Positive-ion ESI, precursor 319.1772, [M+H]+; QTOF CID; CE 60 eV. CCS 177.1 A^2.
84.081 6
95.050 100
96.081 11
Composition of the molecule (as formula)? C16H22N4O3. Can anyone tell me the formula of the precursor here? C16H23N4O3+. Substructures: lactam; secondary amine; furan. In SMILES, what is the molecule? Cc1noc(CN2CCCCC(NCc3ccoc3C)C2=O)n1.
